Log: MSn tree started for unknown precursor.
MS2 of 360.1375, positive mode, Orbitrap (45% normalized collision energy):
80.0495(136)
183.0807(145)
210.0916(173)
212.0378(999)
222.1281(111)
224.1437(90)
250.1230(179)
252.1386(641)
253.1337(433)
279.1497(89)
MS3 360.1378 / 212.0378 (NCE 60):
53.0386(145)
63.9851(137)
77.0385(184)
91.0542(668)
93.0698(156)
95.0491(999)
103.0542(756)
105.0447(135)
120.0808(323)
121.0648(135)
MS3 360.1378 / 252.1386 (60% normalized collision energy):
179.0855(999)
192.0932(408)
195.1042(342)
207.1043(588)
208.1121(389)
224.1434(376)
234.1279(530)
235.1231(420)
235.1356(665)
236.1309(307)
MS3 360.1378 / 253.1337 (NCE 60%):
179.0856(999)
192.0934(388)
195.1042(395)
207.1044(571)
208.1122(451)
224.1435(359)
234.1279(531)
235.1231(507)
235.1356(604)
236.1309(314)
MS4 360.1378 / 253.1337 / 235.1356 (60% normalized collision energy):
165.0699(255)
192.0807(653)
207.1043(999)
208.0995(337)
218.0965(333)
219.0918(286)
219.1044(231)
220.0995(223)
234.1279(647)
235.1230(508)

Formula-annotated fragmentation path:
C18H22N3O3S+, minus C9H12N2 gives C9H10NO3S+
C18H22N3O3S+, minus C2H5NO2S gives C16H17N2O+
- Selected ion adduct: [M+H]+
- Elemental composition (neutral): C18H21N3O3S
- Output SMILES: Cc1cc(S(N)(=O)=O)cc(C(=O)N2CCCC2c2ccncc2)c1C
